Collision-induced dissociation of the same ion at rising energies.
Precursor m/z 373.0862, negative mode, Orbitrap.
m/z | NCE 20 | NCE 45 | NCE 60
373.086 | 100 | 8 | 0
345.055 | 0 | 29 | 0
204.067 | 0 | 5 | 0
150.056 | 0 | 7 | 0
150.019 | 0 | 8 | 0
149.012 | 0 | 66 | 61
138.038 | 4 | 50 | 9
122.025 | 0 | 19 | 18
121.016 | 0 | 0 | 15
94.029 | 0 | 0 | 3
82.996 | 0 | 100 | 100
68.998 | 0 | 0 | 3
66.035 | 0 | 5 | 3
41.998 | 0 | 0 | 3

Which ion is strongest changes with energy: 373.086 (C18H17N2O5S-) at the low end, 82.996 (C4H3S-) at the high end.
ADDUCT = [M-H]-
FRAGMENTS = 345.055 C16H13N2O5S-, 149.012 C7H3NO3-, 138.038 C7H8NS-, 122.025 C6H4NO2-, 121.016 C6H3NO2-, 82.996 C4H3S-
FORMULA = C18H18N2O5S
SMILES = O=C(Nc1ccc2c(c1)OCCO2)C1COCC(=O)N1Cc1cccs1
